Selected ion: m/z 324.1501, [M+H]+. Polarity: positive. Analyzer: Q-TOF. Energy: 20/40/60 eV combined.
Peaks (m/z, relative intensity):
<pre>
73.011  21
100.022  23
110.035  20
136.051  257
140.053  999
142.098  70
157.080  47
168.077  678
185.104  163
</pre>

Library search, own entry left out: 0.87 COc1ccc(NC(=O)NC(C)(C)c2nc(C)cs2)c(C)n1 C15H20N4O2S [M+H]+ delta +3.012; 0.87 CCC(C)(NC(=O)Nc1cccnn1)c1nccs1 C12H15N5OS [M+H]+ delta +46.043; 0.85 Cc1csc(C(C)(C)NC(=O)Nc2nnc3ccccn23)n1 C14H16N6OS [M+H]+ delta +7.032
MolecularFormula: C14H21N5O2S
Assigned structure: COCCn1ccc(NC(=O)NC(C)(C)c2nc(C)cs2)n1
Name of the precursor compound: 3-[1-(2-methoxyethyl)-1H-pyrazol-3-yl]-1-[2-(4-methyl-1,3-thiazol-2-yl)propan-2-yl]urea
